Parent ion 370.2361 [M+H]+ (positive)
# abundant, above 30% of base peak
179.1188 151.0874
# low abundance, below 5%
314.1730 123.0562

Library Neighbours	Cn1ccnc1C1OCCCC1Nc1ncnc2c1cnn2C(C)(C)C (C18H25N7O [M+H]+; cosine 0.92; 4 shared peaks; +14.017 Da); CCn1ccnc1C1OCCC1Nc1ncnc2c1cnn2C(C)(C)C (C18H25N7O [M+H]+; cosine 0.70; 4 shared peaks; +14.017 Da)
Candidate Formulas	C17H36ClNO5 (+1.7 ppm), C18H32ClN5O (-1.9 ppm), C19H27N7O (+3.0 ppm), C19H35N3S2 (+4.3 ppm), C13H32FN7O2S (-9.2 ppm); 33 CHNOPSFCl formulas within 10 ppm
Formula	C19H27N7O
Fragments	314.1730 C15H20N7O+, 179.1188 C10H15N2O+, 151.0874 C8H11N2O+
Smiles	CCn1ccnc1C1OCCCC1Nc1ncnc2c1cnn2C(C)(C)C
Instrument	Bruker timsTOF Pro 2
Collision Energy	40 eV
Ccs	195.3
